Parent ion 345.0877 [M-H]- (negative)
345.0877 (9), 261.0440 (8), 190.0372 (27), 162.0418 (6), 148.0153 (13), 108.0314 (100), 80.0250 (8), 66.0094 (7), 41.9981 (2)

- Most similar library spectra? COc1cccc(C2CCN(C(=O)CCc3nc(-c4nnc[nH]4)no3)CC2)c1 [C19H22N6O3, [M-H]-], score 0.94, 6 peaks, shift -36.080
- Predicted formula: C15H15ClN6O2
- Which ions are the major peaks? 261.0440 C13H10ClN2O2-; 190.0372 C7H4N5O2-; 162.0418 C6H4N5O-; 108.0314 C3H2N5-; 66.0094 C2N3-
- Which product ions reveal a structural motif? 41.9981 = cyanate
- What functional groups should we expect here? amide; benzene ring; aryl chloride
- Structural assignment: CN(Cc1ccc(Cl)cc1)C(=O)CCc1nc(-c2ncn[nH]2)no1
- Instrument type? Orbitrap ID-X
- Energy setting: NCE 15/20/60 merged
